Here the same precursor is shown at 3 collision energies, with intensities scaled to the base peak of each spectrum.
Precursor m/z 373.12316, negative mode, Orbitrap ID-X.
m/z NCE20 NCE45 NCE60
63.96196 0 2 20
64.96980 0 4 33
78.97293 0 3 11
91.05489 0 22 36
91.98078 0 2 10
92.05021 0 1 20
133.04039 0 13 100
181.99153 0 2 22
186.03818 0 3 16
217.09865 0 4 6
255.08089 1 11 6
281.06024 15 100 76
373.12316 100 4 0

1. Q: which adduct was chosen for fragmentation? [M-H]-
2. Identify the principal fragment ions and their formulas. 281.06024 C12H13N2O4S-; 255.08089 C11H15N2O3S-; 181.99153 C7H4NO3S-; 92.05021 C6H6N-; 91.98078 CH2NO2S-; 91.05489 C7H7-; 78.97293 HNO2S-; 64.96980 HO2S-
3. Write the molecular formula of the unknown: C19H22N2O4S
4. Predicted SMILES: C1CCC(CNS(=O)(=O)c2ccc(NC(=O)Cc3ccccc3)cc2)O1
